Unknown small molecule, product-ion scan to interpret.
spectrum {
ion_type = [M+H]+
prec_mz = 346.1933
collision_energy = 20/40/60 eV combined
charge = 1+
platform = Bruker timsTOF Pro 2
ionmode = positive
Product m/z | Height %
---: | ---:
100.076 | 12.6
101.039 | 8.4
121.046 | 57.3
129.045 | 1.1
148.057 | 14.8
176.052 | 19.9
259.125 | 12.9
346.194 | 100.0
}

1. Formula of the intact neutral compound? C19H24FN3O2
2. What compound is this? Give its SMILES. N1(Cc2coc(-c3ccc(F)cc3)n2)CCC(CN2CCOCC2)C1
